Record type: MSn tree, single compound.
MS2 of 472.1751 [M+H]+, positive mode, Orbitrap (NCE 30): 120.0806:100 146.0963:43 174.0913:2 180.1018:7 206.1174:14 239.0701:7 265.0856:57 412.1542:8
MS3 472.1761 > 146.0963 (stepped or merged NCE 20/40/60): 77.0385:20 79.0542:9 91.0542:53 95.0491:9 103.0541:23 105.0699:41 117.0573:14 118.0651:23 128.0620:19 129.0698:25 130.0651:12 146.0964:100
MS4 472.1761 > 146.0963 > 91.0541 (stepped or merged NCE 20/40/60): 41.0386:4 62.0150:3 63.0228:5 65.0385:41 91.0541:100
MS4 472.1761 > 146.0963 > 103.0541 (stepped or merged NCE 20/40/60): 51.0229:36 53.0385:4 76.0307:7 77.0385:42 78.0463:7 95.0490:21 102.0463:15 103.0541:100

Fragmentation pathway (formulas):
C28H26NO6+ -(C18H14O6)-> C10H12N+ -(C3H5N)-> C7H7+
C28H26NO6+ -(C18H14O6)-> C10H12N+ -(C2H5N)-> C8H7+
formula	C28H25NO6
smiles	COC(=O)C(Cc1ccccc1)NC(=O)C(C)Oc1ccc2c(-c3ccccc3)cc(=O)oc2c1
name	EiM07-19709
